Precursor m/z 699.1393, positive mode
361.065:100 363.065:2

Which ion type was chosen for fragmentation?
[2M+Na]+
What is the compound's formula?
C15H18N2O3S2
Which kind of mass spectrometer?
Bruker timsTOF Pro 2
Collision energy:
40 eV
Collision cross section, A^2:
246.4
